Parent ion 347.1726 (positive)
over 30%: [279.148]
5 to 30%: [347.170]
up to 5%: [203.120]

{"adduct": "[M+H]+", "neutral_mass": "346.1641", "candidate_formulas": "C11H24F2N4O6 (-3.1 ppm), C17H22N4O4 (+3.5 ppm), C14H28F2O5S (+8.0 ppm), C11H27FN4O5S (-9.5 ppm); 54 CHNOPSFCl formulas within 10 ppm", "formula": "C17H22N4O4", "groups": "amide, pyrrolidine, furan", "smiles": "c1(C2C(C3CC3)CCN2C(=O)COCc2ccco2)n[nH]c(=O)n1C", "name": "3-(3-cyclopropyl-1-{2-[(furan-2-yl)methoxy]acetyl}pyrrolidin-2-yl)-4-methyl-4,5-dihydro-1H-1,2,4-triazol-5-one", "instrument": "Bruker timsTOF Pro 2", "collision_energy": "20 eV", "ccs": "254.7"}
